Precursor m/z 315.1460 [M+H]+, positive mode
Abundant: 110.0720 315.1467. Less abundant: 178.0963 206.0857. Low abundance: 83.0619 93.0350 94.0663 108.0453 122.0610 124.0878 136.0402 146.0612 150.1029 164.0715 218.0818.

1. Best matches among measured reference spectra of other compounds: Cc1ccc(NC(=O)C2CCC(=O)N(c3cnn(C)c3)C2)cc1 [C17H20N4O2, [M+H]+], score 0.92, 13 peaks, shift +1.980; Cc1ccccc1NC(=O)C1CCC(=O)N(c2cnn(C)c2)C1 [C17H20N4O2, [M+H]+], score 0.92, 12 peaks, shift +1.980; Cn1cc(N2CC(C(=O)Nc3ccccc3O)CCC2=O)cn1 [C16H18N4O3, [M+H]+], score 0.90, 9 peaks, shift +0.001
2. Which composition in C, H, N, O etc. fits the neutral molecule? C16H18N4O3
3. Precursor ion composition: C16H19N4O3+
4. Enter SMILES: Cn1cc(N2CC(C(=O)Nc3cccc(O)c3)CCC2=O)cn1
5. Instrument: Bruker timsTOF Pro 2
6. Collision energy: stepped 20/40/60 eV
7. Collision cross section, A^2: 180.7
